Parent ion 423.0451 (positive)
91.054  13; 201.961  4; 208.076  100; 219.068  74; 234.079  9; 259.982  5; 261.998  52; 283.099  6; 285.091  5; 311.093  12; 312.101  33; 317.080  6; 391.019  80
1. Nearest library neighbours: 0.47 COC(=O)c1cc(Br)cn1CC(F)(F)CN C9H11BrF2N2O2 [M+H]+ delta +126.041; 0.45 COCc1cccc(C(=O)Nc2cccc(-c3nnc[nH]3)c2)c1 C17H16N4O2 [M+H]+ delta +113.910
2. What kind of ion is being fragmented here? [M+H]+
3. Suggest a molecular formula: C20H15BrN4O2
4. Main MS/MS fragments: 391.019 C19H12BrN4O+; 312.101 C19H12N4O+; 311.093 C19H11N4O+; 283.099 C18H11N4+; 91.054 C7H7+
5. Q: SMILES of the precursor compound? COC(=O)c1ccccc1Nc1c(-c2ccccc2)nc2cnc(Br)cn12
6. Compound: METHYL 2-({6-BROMO-2-PHENYLIMIDAZO[1,2-A]PYRAZIN-3-YL}AMINO)BENZOATE
7. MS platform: Orbitrap ID-X
8. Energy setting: NCE 45
